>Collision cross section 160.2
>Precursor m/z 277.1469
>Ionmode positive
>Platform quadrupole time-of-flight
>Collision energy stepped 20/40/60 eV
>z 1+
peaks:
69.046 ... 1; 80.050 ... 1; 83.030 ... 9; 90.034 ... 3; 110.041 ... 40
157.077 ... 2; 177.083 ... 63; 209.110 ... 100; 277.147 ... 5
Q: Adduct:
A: [M+H]+
Q: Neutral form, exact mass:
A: 276.1386
Q: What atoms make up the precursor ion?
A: C14H18FN4O+
Q: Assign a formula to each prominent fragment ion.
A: 209.110 C11H14FN2O+; 177.083 C10H10FN2+; 110.041 C6H5FN+
Q: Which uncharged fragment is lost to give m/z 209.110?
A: C3H4N2
Q: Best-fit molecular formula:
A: C14H17FN4O
Q: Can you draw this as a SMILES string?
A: COC1CC(c2ncc[nH]2)N(Cc2ccncc2F)C1
